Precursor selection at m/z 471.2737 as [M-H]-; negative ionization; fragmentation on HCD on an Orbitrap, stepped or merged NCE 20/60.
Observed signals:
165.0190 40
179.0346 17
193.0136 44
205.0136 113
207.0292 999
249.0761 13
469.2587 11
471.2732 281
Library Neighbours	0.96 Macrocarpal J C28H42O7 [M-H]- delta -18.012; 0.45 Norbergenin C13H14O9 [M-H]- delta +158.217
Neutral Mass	472.2825
Formula	C28H40O6
Fragments	207.0292 C10H7O5-, 205.0136 C10H5O5-, 193.0136 C9H5O5-, 165.0190 C8H5O4-
Class	Prenol lipids / Sesquiterpenoids
Smiles	CC(C)CC(c1c(O)c(C=O)c(O)c(C=O)c1O)C1(C)CCC2C1C1C(CCC2(C)O)C1(C)C
Reported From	Eucalyptus globulus, Eucalyptus macrocarpa, Eucalyptus viminalis and others
